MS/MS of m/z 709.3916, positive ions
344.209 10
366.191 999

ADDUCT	[2M+Na]+
FORMULA	C18H25N5O2
PRECURSOR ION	C36H50N10NaO4+
FRAGMENTS	366.191 C18H25N5NaO2+
INSTRUMENT	Bruker timsTOF Pro 2
COLLISION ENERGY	40 eV
CCS	265.0
